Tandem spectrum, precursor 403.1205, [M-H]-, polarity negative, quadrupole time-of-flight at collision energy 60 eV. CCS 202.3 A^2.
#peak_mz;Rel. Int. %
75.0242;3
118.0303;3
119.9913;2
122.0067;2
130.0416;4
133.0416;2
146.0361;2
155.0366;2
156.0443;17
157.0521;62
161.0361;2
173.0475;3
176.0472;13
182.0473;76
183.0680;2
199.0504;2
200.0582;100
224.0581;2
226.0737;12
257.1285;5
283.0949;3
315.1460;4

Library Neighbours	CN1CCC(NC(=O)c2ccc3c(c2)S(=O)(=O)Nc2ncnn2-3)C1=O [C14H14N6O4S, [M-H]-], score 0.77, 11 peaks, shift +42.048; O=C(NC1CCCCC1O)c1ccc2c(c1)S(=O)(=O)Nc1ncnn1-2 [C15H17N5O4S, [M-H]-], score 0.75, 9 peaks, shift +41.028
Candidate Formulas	C14H27ClF2N4OS2 (-1.3 ppm), C14H19ClF2N8O2 (-2.4 ppm), C17H20N6O4S (+2.7 ppm), C13H20N6O9 (-3.5 ppm), C15H30FO5PS2 (+5.3 ppm); 173 CHNOPSFCl formulas within 10 ppm
Formula	C17H20N6O4S
Fragments	257.1285 C15H17N2O2-; 226.0737 C11H8N5O-; 200.0582 C9H6N5O-; 182.0473 C9H4N5-; 157.0521 C8H5N4-
Rdbe	11
Smiles	C(=O)(NC1CC(=O)N(C(C)(C)C)C1)c1ccc2c(c1)S(=O)(=O)Nc1ncnn1-2
